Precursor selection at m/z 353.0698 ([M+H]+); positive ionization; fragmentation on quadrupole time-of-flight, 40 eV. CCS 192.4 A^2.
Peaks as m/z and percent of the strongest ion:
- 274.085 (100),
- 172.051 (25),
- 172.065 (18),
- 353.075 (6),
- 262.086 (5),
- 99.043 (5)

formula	C17H12N4O3S
groups	benzene ring
smiles	c1cnc2cc(-c3noc(-c4ccc(S(C)(=O)=O)cc4)n3)ccc2n1
